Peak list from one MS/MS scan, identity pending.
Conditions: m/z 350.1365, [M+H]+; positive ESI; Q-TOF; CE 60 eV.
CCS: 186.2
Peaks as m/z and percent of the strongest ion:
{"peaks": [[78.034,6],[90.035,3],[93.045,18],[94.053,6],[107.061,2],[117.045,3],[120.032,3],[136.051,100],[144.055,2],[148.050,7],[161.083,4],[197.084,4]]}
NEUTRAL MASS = 349.1287
PRECURSOR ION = C17H16N7O2+
FRAGMENTS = 161.083 C8H9N4+; 148.050 C7H6N3O+; 136.051 C6H6N3O+
FORMULA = C17H15N7O2
RDBE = 14
GROUPS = amide, benzene ring, pyridine
SMILES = C(Cn1nc2ccccn2c1=O)C(=O)Nc1ccc(-n2nccn2)cc1
